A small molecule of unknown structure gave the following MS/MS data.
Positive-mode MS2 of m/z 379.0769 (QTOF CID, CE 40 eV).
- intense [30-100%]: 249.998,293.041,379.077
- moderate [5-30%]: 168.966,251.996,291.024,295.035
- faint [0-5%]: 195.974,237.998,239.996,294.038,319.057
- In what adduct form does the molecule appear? [M+H]+
- Composition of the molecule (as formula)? C16H19BrN4O2
- Proposed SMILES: COC(C)C(=O)N1CCn2c(Cc3cccc(Br)c3)nnc2C1
